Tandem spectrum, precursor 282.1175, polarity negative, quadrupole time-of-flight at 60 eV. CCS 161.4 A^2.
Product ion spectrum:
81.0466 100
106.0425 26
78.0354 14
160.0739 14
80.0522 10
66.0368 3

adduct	[M-H]-
formula	C12H15F2N5O
rdbe	7
smiles	Cc1nn(C)c(-n2ccnc2C)c1C(=O)NCC(F)F
